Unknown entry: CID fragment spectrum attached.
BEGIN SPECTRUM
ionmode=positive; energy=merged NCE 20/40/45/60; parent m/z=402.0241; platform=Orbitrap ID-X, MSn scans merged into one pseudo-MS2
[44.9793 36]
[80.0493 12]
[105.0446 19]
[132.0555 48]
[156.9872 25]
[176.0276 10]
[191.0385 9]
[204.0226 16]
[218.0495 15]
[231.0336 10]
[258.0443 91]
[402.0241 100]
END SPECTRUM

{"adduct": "[M+H]+", "formula": "C17H12ClN5OS2", "rdbe": "14", "smiles": "O=C(CSc1ccc(Cl)cc1)Nc1ccc(-c2nn3cnnc3s2)cc1", "name": "2-[(4-chlorophenyl)sulfanyl]-N-(4-[1,2,4]triazolo[3,4-b][1,3,4]thiadiazol-6-ylphenyl)acetamide"}
